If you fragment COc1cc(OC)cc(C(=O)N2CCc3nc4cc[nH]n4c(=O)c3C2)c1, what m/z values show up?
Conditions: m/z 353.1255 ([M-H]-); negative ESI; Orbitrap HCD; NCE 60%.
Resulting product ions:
Peak m/z|Height
41.9983|34
65.0143|2
131.0378|3
132.0455|8
132.0569|5
160.0518|100
180.0668|7
187.0628|7
